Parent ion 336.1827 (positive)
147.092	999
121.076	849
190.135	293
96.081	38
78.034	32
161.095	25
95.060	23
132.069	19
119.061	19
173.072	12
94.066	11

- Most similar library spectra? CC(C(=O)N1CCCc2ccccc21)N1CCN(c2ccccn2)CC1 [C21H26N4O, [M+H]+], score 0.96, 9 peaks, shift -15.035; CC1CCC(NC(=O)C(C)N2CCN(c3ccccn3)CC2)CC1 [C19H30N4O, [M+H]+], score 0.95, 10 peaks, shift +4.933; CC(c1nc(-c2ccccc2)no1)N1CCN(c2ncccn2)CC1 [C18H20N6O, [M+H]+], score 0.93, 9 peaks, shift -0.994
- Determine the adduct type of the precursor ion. [M+H]+
- Determine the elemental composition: C19H21N5O
- Which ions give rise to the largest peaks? 190.135 C11H16N3+, 147.092 C9H11N2+, 121.076 C7H9N2+, 96.081 C6H10N+, 78.034 C5H4N+
- Give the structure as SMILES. c1cccc2c(=O)[nH]c(C(C)N3CCN(c4ccccn4)CC3)nc12
- MS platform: Bruker timsTOF Pro 2
- Collision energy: 40 eV
- CCS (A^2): 181.0
